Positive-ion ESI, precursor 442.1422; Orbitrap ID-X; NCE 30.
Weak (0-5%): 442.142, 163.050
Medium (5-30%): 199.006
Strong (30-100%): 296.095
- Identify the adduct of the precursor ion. [M+H]+
- Determine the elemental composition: C22H23N3O5S
- Peak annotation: 296.095 C14H18NO4S+, 199.006 C8H7O4S+
- The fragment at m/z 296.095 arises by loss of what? C8H6N2O
- Functional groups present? sulfonamide; benzene ring; piperidine; pyrimidine
- Please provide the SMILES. O=c1c2ccccc2ncn1CC1CCN(S(=O)(=O)c2ccc3c(c2)OCCO3)CC1
